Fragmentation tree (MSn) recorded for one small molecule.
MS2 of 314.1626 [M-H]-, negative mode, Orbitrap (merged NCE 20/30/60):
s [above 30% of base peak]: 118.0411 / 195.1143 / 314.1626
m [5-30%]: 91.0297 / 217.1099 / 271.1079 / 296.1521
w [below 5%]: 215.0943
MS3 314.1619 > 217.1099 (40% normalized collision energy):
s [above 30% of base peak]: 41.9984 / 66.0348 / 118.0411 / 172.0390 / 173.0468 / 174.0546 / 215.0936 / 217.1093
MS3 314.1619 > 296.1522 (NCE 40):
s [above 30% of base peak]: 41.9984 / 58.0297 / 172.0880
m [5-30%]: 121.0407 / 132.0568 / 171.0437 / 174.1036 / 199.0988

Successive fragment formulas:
C16H20N5O2- -(C5H7NO)-> C11H13N4O-
C16H20N5O2- -(H2O)-> C16H18N5O-
FORMULA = C16H21N5O2
SMILES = CC(C)C(NC(=O)C1CCCC(=O)N1)c1nnc2ccccn12
